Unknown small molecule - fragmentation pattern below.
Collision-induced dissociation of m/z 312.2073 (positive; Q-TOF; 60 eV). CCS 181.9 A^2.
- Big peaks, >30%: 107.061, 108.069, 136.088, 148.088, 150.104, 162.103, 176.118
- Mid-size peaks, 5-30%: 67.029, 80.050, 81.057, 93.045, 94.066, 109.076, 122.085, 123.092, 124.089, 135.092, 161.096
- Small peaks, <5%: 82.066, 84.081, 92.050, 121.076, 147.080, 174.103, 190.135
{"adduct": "[M+H]+", "precursor_ion": "C19H26N3O+", "fragments": "150.104 C8H12N3+, 148.088 C8H10N3+, 107.061 C6H7N2+", "formula": "C19H25N3O", "rdbe": "9", "groups": "aniline nitrogen, benzene ring, piperidine, pyrimidine", "smiles": "Cc1cc(C)nc(N2CCC(Oc3c(C)cccc3C)CC2)n1", "name": "2-[4-(2,6-dimethylphenoxy)piperidin-1-yl]-4,6-dimethylpyrimidine"}
